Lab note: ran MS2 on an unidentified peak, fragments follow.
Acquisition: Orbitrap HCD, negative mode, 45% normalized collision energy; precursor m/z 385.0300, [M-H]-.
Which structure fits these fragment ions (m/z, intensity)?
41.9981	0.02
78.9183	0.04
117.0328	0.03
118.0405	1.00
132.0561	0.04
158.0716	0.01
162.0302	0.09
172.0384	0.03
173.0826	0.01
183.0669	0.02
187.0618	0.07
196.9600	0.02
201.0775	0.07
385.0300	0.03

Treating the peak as [M-H]- leaves a neutral of 385.0300 + 1.0073 = 386.0373 Da.
Elemental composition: C17H15BrN4O2, -1.5 ppm, RDBE 12.
Product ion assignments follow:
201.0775 C10H9N4O-, loss of C7H5BrO
187.0618 C9H7N4O-, loss of C8H7BrO
118.0405 C6H4N3-, loss of C11H10BrNO2
117.0328 C6H3N3-, loss of C11H11BrNO2
78.9183 Br-, loss of C17H14N4O2; bromide
Fragment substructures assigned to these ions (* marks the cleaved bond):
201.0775 *CCN(C*)C(=O)c1ccc2[nH]cnc2n1
118.0405 *c1ccc2[nH]cnc2n1
117.0328 *c1ccc2[nH]cnc2n1
The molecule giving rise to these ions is O=C(c1ccc2[nH]cnc2n1)N1CCOC(c2ccc(Br)cc2)C1 (C17H15BrN4O2).
